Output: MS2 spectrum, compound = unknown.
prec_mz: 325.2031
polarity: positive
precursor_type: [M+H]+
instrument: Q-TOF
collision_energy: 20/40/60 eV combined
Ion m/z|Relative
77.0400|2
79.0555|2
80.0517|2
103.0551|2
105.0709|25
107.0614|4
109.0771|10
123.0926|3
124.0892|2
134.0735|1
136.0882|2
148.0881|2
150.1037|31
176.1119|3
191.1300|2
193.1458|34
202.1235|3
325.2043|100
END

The [M+H]+ assignment implies a neutral mass of 325.2031 - 1.0073 = 324.1958 Da.
formula_candidates=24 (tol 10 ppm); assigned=C19H24N4O; error=+2.5 ppm; rdbe=10
Observed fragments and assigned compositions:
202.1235 C13H16NO+, loss of C6H9N3
193.1458 C10H17N4+, loss of C9H8O
150.1037 C8H12N3+, loss of C11H13NO
109.0771 C6H9N2+, loss of C13H16N2O
107.0614 C6H7N2+, loss of C13H18N2O
105.0709 C8H9+, loss of C11H16N4O
Putative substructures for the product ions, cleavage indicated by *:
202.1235 *CCN(CC*)C(=O)Cc1ccccc1C
193.1458 *N1CCN(c2nc(C)cnc2C)CC1
109.0771 *c1nc(C)cnc1C
107.0614 *c1nc(C)cnc1C
In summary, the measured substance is Cc1cnc(C)c(N2CCN(C(=O)Cc3ccccc3C)CC2)n1, of composition C19H24N4O.
